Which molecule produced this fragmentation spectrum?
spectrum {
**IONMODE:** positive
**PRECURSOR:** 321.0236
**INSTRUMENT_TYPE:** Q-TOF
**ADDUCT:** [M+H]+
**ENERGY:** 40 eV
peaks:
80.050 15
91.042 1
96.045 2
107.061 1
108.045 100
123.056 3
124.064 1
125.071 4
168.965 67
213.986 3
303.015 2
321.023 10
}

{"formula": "C14H13BrN2O2", "name": "2-(4-bromophenyl)-N-[(6-hydroxypyridin-3-yl)methyl]acetamide", "smiles": "O=C(Cc1ccc(Br)cc1)NCc1ccc(O)nc1"}
